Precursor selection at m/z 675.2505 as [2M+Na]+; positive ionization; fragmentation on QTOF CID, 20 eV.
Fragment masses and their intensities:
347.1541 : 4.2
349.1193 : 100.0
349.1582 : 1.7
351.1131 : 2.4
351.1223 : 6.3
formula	C15H22N2O4S
